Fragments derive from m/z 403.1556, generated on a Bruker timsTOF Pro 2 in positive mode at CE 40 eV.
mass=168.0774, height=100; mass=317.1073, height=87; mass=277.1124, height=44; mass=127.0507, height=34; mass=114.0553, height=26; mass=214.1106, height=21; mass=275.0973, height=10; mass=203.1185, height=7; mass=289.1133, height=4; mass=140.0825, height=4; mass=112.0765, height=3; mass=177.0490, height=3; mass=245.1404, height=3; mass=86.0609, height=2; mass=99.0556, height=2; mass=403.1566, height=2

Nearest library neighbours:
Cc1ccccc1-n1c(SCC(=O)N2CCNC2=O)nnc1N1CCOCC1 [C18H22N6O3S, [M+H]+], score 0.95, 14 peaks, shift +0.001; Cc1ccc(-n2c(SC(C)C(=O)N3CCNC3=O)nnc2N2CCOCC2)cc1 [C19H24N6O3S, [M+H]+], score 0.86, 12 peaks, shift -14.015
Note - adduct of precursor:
[M+H]+
Exact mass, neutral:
402.1474
Neutral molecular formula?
C18H22N6O3S
Annotated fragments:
317.1073 C15H17N4O2S+; 289.1133 C14H17N4OS+; 277.1124 C13H17N4OS+; 275.0973 C13H15N4OS+; 127.0507 C5H7N2O2+; 114.0553 C5H8NO2+
What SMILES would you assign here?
Cc1ccc(-n2c(SCC(=O)N3CCNC3=O)nnc2N2CCOCC2)cc1
